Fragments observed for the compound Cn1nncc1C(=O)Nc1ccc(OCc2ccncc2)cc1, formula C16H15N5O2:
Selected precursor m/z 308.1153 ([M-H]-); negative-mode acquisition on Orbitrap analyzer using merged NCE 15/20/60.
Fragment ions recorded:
strong (>30%): 216.0650
medium (5-30%): 118.0301 131.0380 134.0251 308.1149
weak (<5%): 41.9984 54.0348 106.0300 144.0459 145.0411
